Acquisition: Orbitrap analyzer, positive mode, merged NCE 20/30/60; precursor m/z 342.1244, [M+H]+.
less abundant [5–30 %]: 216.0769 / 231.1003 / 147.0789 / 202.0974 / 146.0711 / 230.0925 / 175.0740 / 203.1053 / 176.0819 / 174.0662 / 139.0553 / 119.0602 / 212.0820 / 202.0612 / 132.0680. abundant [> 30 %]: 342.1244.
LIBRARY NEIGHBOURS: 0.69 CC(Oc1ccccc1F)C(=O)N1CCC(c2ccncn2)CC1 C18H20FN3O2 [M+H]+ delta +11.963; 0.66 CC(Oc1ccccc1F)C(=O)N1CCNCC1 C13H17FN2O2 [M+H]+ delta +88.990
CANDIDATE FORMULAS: C18H16FN3O3 (-1.3 ppm), C12H24ClN3O4S (-1.4 ppm), C14H25Cl2NO4 (+3.1 ppm), C11H13F2N9O2 (+3.2 ppm); 33 CHNOPSFCl formulas within 5 ppm
FORMULA: C18H16FN3O3
GROUPS: amide; benzene ring; pyridine; pyrimidine; aryl fluoride
SMILES: Cc1nc2ccccn2c(=O)c1NC(=O)C(C)Oc1ccccc1F
